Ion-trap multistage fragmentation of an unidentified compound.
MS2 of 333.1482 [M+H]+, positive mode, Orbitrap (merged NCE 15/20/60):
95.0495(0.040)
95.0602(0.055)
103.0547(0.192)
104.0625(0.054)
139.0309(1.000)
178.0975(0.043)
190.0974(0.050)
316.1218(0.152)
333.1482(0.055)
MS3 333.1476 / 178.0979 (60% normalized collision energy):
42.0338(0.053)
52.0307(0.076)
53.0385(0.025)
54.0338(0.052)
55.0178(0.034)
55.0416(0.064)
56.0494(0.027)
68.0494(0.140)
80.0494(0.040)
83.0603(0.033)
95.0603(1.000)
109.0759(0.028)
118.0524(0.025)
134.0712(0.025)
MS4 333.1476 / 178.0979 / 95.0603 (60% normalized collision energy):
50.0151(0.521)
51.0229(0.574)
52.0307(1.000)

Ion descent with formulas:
C17H22ClN4O+, minus C8H10ClN gives C9H12N3O+, minus C4H5NO gives C5H7N2+
{"formula": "C17H21ClN4O", "smiles": "Cc1cc(Cl)ccc1CNC1CCC(=O)NC1c1ccnn1C", "name": "(5R,6R)-5-{[(4-chloro-2-methylphenyl)methyl]amino}-6-(1-methyl-1H-pyrazol-5-yl)piperidin-2-one"}
